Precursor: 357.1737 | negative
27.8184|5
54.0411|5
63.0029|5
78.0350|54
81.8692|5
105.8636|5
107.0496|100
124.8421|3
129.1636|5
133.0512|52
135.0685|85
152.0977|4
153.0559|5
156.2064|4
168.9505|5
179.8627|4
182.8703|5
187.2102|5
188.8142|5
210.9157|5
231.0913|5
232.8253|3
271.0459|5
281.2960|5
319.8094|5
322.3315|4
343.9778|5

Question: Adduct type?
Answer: [M-H]-
Question: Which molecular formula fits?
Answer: C19H23FN4O2
Question: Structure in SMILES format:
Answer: COC1CN(C(=O)C2(c3cccc(F)c3)CCCC2)CC1c1c[nH]nn1
Question: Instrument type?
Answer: Bruker timsTOF Pro 2
Question: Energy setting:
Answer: 60 eV
Question: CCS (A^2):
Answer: 194.2
